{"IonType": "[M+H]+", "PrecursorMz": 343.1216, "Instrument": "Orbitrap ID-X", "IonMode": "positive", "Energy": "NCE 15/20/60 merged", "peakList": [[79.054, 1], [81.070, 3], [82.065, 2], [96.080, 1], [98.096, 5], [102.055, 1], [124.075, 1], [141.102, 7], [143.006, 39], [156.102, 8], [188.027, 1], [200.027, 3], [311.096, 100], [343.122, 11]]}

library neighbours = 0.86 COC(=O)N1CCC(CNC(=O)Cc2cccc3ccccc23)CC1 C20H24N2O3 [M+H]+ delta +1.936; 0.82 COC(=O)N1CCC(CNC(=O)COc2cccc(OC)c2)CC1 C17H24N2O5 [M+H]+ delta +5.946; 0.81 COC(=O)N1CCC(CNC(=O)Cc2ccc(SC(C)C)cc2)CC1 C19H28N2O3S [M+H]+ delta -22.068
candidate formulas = C16H20ClFN2O3 (-0.9 ppm), C9H20ClFN8OS (-3.0 ppm), C13H21ClF2N2O4 (-4.3 ppm); 39 CHNOPSFCl formulas within 5 ppm
formula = C16H20ClFN2O3
smiles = C(=O)(Cc1c(F)cccc1Cl)NCC1CCN(C(=O)OC)CC1
